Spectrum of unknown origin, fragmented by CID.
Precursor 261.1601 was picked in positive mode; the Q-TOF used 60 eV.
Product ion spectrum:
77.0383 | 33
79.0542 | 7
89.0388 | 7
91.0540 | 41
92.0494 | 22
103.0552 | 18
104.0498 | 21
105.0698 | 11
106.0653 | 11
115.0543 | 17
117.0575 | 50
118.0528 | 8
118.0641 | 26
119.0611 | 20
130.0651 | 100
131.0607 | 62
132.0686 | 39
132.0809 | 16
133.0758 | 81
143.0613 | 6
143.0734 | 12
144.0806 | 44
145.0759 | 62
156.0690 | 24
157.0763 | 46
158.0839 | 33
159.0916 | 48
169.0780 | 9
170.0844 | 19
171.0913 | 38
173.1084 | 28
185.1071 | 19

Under [M+H]+, neutral M equals 261.1601 - 1.0073 = 260.1528 Da.
Only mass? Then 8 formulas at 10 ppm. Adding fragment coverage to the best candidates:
C15H20N2O2 +1.3 ppm, 99%
C13H25O3P -5.0 ppm, 16%
C8H17FN8O +7.3 ppm, 78%
We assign C15H20N2O2, which fits the MS/MS peaks best (+1.3 ppm; RDBE = 7).
The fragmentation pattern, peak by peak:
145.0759 C9H9N2+, loss of C6H12O2
133.0758 C8H9N2+, loss of C7H12O2
131.0607 C8H7N2+, loss of C7H14O2
130.0651 C9H8N+, loss of C6H13NO2
117.0575 C8H7N+, loss of C7H14NO2
Bond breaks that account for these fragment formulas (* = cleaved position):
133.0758 *N1CCN(*)c2ccccc21
131.0607 *N1CCN(*)c2ccccc21
130.0651 *c1ccccc1N(*)C1CC1
We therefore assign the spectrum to c1ccc2c(c1)N(C1CC1)CCN2C(=O)C(C)OC, a compound of formula C15H20N2O2.
